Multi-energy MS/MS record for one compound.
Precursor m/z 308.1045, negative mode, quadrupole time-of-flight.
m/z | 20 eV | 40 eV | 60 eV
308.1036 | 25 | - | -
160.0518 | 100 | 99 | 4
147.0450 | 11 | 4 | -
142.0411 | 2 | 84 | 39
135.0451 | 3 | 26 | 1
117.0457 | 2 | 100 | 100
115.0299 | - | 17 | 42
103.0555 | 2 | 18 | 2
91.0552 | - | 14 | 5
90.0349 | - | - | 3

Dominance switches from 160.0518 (C8H6N3O-) to 117.0457 (C7H5N2-) across the collision energy range.
Note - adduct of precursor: [M-H]-
What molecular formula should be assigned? C17H15N3O3
What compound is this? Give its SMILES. O=C(O)c1ccc(CCNC(=O)c2cccc3cn[nH]c23)cc1
